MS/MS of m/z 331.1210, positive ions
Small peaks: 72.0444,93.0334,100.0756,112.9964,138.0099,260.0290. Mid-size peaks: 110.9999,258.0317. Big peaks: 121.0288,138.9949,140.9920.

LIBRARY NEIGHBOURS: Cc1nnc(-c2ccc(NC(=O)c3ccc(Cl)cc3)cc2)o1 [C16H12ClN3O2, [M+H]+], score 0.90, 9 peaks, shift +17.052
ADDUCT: [M+H]+
NEUTRAL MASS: 330.1135
FORMULA: C18H19ClN2O2
FRAGMENTS: 258.0317 C14H9ClNO2+, 138.9949 C7H4ClO+, 110.9999 C6H4Cl+, 72.0444 C3H6NO+
GROUPS: amide, benzene ring, aryl chloride
SMILES: CCN(CC)C(=O)c1ccc(NC(=O)c2ccc(Cl)cc2)cc1
INSTRUMENT: Bruker timsTOF Pro 2
COLLISION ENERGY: 40 eV
CCS: 186.7
